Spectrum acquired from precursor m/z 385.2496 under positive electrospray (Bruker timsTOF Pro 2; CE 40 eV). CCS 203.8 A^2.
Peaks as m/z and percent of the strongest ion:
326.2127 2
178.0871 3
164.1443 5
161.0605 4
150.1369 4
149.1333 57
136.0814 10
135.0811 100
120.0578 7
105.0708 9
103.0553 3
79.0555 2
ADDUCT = [M+H]+
FORMULA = C23H32N2O3
NAME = N-[(adamantan-1-yl)methyl]-3-acetamido-3-(4-methoxyphenyl)propanamide
SMILES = COc1ccc(C(CC(=O)NCC23CC4CC(CC(C4)C2)C3)NC(C)=O)cc1
